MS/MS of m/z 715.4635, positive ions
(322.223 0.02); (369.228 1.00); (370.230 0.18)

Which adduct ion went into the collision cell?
[2M+Na]+
Monoisotopic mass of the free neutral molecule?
346.2369
Q: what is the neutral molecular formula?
C19H30N4O2
MS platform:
Bruker timsTOF Pro 2
Which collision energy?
40 eV
CCS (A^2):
270.7
